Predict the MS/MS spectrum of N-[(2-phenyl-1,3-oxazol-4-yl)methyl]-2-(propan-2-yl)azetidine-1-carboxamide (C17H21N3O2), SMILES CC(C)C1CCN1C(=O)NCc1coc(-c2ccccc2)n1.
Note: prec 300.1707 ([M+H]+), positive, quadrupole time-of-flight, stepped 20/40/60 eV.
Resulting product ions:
103.0549 (1.000)  158.0611 (0.901)(C10H8NO+)  201.0666 (0.408)(C11H9N2O2+)  175.0873 (0.319)(C10H11N2O+)  130.0659 (0.261)(C9H8N+)  126.0922 (0.113)(C7H12NO+)  300.1714 (0.087)(C17H22N3O2+)  77.0391 (0.081)(C6H5+)
